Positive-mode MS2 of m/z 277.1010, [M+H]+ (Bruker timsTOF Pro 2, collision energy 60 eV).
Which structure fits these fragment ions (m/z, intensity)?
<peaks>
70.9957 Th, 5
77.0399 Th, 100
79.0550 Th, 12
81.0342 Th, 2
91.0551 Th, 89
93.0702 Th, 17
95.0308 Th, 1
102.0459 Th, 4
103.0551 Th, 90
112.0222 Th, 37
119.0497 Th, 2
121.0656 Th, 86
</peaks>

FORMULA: C14H16N2O2S
GROUPS: amide, furan, thiazole
SMILES: Cc1nc(CC(=O)NC2CCCc3occc32)cs1
NAME: 2-(2-methyl-1,3-thiazol-4-yl)-N-(4,5,6,7-tetrahydro-1-benzofuran-4-yl)acetamide
